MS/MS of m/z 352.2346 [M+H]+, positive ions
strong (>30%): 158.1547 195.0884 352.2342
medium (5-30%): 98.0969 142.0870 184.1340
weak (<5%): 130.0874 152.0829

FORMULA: C17H29N5O3
SMILES: CCCOC1CCCN(C(=O)NCc2nnc(C3CCCO3)[nH]2)CC1
NAME: N-{[5-(oxolan-2-yl)-4H-1,2,4-triazol-3-yl]methyl}-4-propoxyazepane-1-carboxamide
INSTRUMENT: Bruker timsTOF Pro 2
COLLISION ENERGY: 20 eV
CCS: 185.9
